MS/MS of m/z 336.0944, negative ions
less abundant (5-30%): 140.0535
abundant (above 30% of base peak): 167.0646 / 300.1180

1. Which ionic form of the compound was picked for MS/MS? [M+Cl]-
2. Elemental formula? C16H19N3OS
3. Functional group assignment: urea, benzene ring, thiazole
4. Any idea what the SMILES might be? Cc1ccc(NC(=O)Nc2nc3c(s2)CC(C)CC3)cc1
5. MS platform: Orbitrap ID-X
6. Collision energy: NCE 15/20/60 merged
